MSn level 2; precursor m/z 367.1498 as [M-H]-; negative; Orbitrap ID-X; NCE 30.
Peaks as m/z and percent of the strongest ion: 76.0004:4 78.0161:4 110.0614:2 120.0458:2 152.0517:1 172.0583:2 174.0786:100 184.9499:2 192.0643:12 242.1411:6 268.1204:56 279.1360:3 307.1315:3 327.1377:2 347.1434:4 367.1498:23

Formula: C16H19F3N6O
Functional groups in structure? amide, aniline nitrogen, piperidine, pyrazole, trifluoromethyl
Output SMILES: Cn1nccc1-c1ccc(N2CCC(C(=O)NCC(F)(F)F)CC2)nn1
